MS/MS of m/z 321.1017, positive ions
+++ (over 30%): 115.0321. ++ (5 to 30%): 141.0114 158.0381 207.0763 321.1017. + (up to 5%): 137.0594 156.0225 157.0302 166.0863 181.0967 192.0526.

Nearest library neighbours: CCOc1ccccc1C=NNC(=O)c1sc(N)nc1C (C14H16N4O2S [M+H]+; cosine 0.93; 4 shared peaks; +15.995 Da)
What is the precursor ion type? [M+H]+
Monoisotopic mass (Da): 320.0943
Formula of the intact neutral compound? C14H16N4O3S
Q: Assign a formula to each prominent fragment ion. 207.0763 C10H11N2O3+, 158.0381 C5H8N3OS+, 157.0302 C5H7N3OS+, 141.0114 C5H5N2OS+, 115.0321 C4H7N2S+
RDBE: 9
Please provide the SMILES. COc1cccc(C=NNC(=O)c2sc(N)nc2C)c1OC
Instrument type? Orbitrap ID-X
Which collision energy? NCE 30%
